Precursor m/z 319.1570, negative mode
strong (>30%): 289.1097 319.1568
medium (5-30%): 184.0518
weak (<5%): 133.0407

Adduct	[M-H]-
Candidate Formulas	C19H20N4O (+1.8 ppm), C17H25N2O2P (-3.4 ppm), C8H22F2N6O5 (+7.2 ppm), C10H23F3N4O4 (-8.9 ppm); 30 CHNOPSFCl formulas within 10 ppm
Formula	C19H20N4O
Smiles	CCN(C)c1ccc(C(=O)Nc2cccc(-n3ccnc3)c2)cc1
Instrument	Bruker timsTOF Pro 2
Collision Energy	stepped 20/40/60 eV
Ccs	189.0
